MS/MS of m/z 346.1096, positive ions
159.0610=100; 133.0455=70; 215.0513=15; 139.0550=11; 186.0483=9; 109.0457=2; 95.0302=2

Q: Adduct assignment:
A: [M+H]+
Q: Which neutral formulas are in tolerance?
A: C9H18F3N7S2 (+1.7 ppm), C18H16FNO5 (+3.1 ppm), C9H18F6N3O2P (-5.1 ppm), C11H16F5N5S (-6.8 ppm); 74 CHNOPSFCl formulas within 10 ppm
Q: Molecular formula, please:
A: C18H16FNO5
Q: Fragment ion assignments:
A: 215.0513 C13H8FO2+, 186.0483 C12H7FO+, 159.0610 C11H8F+
Q: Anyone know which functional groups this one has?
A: carboxylic acid, amide, benzene ring, morpholine, aryl fluoride
Q: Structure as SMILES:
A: C1CN(C(=O)c2ccc(Oc3cccc(F)c3)cc2)C(C(=O)O)CO1
Q: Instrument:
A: Bruker timsTOF Pro 2
Q: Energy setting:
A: 60 eV
Q: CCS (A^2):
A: 183.9
